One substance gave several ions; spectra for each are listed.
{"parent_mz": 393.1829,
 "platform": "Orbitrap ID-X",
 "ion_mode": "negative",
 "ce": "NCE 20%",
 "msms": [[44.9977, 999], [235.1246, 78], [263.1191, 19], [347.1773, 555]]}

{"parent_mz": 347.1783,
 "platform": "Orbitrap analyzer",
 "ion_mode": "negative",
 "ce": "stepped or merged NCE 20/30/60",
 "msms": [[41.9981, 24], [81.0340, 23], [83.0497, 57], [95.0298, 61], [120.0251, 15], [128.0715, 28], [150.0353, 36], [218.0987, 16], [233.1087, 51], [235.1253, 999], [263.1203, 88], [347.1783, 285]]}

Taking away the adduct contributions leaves 348.1847 from 393.1829 as [M+HCOO]-; 348.1856 from 347.1783 as [M-H]-.
1. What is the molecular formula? C19H25FN2O3
2. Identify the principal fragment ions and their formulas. from the [M+HCOO]- precursor, 347.1773 C19H24FN2O3-
3. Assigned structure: O=C(NCc1ccc(F)cc1)C1CCN(C(=O)C2(O)CCCC2)CC1
